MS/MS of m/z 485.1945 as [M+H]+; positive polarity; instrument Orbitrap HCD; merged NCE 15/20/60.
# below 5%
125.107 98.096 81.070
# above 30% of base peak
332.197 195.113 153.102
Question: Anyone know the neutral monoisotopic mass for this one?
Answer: 484.1877
Question: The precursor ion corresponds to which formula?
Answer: C25H30ClN4O4+
Question: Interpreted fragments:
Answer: 332.197 C18H26N3O3+; 195.113 C10H15N2O2+; 153.102 C8H13N2O+; 125.107 C7H13N2+
Question: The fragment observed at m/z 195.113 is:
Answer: C10H15N2O2+
Question: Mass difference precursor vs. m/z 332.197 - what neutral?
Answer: C7H4ClNO
Question: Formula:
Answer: C25H29ClN4O4
Question: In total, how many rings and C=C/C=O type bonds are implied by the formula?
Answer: 13
Question: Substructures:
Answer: amide, lactam, urea, benzene ring, piperazine, aryl chloride
Question: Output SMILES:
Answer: O(CC)c1ccc(NC(=O)CC2C(=O)NC3CCCCC3N2C(=O)Nc2cccc(Cl)c2)cc1
